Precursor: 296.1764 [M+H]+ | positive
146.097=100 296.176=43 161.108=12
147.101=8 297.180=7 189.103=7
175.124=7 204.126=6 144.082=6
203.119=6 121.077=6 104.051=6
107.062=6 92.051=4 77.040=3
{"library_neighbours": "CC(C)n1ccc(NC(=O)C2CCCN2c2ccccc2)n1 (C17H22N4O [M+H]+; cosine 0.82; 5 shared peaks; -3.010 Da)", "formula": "C18H21N3O", "fragments": "189.103 C11H13N2O+, 161.108 C10H13N2+, 146.097 C10H12N+", "diagnostic_ions": "77.040 = phenyl", "groups": "lactam; tertiary amine; benzene ring; pyridine", "smiles": "CN(Cc1ccccn1)C1CCCN(c2ccccc2)C1=O", "name": "3-{methyl[(pyridin-2-yl)methyl]amino}-1-phenylpiperidin-2-one", "instrument": "Bruker timsTOF Pro 2", "collision_energy": "stepped 20/40/60 eV", "ccs": "170.1"}
